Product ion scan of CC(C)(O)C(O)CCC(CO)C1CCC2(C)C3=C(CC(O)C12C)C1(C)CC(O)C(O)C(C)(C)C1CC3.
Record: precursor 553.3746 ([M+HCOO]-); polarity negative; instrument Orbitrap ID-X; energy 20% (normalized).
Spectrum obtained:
# m/z,norm. int.
507.3676,1.00
44.9978,0.26
553.3731,0.22
507.2924,0.03
